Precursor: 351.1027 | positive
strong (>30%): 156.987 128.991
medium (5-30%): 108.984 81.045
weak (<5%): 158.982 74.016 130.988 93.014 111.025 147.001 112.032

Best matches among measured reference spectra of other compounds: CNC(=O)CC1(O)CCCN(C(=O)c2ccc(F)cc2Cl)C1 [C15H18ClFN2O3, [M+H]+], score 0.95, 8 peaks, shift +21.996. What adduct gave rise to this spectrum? [M+H]+. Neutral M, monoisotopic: 350.0946. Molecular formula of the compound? C16H16ClFN4O2. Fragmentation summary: 128.991 C6H3ClF+, 108.984 C6H2Cl+. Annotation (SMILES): O=C(Cn1cccn1)N1CCN(C(=O)c2ccc(F)cc2Cl)CC1. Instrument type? Bruker timsTOF Pro 2. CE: 60 eV. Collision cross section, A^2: 170.8.
